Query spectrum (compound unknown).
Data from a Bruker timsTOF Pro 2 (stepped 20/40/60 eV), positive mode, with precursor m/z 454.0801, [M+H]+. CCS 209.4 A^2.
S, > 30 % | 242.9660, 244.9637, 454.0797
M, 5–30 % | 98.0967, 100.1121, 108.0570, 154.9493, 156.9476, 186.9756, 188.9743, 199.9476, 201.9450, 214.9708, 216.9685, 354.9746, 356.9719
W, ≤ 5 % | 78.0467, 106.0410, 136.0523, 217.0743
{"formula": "C19H24BrN3O3S", "smiles": "COc1cc(C(=O)Nc2nc(CN3CCCC(C)C3)cs2)cc(OC)c1Br"}
